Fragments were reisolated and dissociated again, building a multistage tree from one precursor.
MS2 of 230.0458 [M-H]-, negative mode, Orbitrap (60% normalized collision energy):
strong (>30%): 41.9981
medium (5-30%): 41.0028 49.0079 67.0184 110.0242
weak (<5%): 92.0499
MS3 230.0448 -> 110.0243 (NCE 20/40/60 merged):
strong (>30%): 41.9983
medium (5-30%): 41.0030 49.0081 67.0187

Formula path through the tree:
C12H8NO4- -(C7H4O2)-> C5H4NO2-
1. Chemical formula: C12H9NO4
2. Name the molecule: 3-(furan-2-amido)benzoic acid
3. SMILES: O=C(O)c1cccc(NC(=O)c2ccco2)c1
